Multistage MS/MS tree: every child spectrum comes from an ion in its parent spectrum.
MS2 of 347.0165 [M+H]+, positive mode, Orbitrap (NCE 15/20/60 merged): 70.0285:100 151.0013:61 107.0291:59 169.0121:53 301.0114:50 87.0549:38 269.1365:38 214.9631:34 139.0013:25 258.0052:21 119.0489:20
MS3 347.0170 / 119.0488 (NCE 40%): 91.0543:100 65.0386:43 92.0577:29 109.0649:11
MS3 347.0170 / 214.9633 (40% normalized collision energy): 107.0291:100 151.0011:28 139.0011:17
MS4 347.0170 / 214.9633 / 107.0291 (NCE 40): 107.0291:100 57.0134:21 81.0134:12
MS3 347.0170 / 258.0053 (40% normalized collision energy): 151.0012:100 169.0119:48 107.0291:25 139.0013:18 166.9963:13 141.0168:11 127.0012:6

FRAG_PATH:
C12H12FN2O5S2+, minus C4H8N2O3 gives C8H4FO2S2+
C12H12FN2O5S2+, minus C2H3NO3 gives C10H9FNO2S2+
Question: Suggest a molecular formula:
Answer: C12H11FN2O5S2
Question: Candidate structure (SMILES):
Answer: NC(=O)CC(NS(=O)(=O)c1cc2cc(F)ccc2s1)C(=O)O
